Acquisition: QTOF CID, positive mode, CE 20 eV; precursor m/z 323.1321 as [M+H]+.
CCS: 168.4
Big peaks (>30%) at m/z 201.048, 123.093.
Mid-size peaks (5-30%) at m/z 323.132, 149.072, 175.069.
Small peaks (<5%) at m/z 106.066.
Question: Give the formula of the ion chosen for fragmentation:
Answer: C15H17F2N4O2+
Question: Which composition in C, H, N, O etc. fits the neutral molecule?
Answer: C15H16F2N4O2
Question: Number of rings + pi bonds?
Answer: 9
Question: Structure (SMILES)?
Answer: Cc1cccc(CNC(=O)Nc2cccc(OCC(F)F)n2)n1
